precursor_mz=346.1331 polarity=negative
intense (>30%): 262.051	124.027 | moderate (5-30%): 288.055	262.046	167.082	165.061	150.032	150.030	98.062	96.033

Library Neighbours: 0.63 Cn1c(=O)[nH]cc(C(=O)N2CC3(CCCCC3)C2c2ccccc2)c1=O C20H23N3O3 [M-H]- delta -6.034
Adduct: [M-H]-
Candidate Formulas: C10H24Cl2FN7O (+0.1 ppm), C11H21F4N5OS (+0.2 ppm), C18H22ClN3O2 (+0.9 ppm), C10H19FN9O2P (+5.9 ppm); 63 CHNOPSFCl formulas within 10 ppm
Formula: C18H22ClN3O2
Smiles: c1(C)noc(C(C)C)c1NC(=O)NC1CC(c2ccc(Cl)cc2)C1
Instrument: Bruker timsTOF Pro 2
Collision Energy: 40 eV
Ccs: 193.5
